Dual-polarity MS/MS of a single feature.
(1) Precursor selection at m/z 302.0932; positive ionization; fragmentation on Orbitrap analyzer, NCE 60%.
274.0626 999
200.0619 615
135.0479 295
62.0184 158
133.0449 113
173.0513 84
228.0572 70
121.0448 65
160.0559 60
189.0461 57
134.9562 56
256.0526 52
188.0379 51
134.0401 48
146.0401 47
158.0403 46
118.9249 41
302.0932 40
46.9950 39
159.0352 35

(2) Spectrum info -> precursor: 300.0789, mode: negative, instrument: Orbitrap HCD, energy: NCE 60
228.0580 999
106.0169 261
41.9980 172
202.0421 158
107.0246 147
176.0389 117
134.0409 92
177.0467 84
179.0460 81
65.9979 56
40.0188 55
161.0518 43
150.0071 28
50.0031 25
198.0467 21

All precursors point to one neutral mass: 301.0859 from 302.0932 as [M+H]+; 301.0862 from 300.0789 as [M-H]-.
FORMULA: C15H12FN3O3
FRAGMENTS: from the [M-H]- precursor, 228.0580 C12H7FN3O-; 41.9980 CNO-
SMILES: CCOC(=O)c1cn2cc(-c3ccc(F)cc3)[nH]c(=O)c2n1
